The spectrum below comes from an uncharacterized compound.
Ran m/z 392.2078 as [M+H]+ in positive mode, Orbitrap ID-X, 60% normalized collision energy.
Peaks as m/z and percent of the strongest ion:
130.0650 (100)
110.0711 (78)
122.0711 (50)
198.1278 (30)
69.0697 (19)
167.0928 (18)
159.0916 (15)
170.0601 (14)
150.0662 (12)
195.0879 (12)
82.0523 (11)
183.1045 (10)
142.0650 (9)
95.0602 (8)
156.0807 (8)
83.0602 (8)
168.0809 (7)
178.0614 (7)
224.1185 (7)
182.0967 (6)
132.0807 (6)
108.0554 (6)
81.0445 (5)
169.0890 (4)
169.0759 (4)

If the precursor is [M+H]+, then M = 392.2078 - 1.0073 = 391.2005 Da.
Exam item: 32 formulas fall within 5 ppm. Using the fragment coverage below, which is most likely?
C22H25N5O2 -0.8 ppm, 100%
C17H26ClN9 +1.4 ppm, 96%
C19H26FN5O3 -3.7 ppm, 100%
Parsimony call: C22H25N5O2 (-0.8 ppm, RDBE 13) beats C19H26FN5O3, which covers the fragments equally but needs more heteroatom kinds.
Fragment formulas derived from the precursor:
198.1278 C14H16N+, loss of C8H10N4O2
130.0650 C9H8N+, loss of C13H18N4O2
122.0711 C6H8N3+, loss of C16H18N2O2
110.0711 C5H8N3+, loss of C17H18N2O2; histidine immonium
69.0697 C5H9+, loss of C17H17N5O2
Substructure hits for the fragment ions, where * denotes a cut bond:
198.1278 *CC1(C(C)(C)C=C)c2ccccc2NC1*
110.0711 *NC(*)Cc1cnc[nH]1
69.0697 *C(C)(C)C=C
The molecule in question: 3,12-Dihydroroquefortine (C22H25N5O2), SMILES C=CC(C)(C)C12CC3C(=O)NC(Cc4cnc[nH]4)C(=O)N3C1Nc1ccccc12.
Taxa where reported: Penicillium roqueforti, Penicillium hirsutum
